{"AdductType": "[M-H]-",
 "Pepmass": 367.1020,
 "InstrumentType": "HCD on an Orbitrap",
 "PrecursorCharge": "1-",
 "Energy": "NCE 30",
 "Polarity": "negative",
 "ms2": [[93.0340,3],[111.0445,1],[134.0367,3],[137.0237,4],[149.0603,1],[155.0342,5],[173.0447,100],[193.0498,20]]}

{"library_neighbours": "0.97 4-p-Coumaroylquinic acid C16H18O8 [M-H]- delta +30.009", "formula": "C17H20O9", "fragments": "193.0498 C10H9O4-; 173.0447 C7H9O5-; 155.0342 C7H7O4-; 137.0237 C7H5O3-", "smiles": "COc1cc(C=CC(=O)OC2C(O)CC(O)(C(=O)O)CC2O)ccc1O", "name": "4-Feruloylquinic acid", "reported_from": "Coffea canephora, Coffea arabica"}
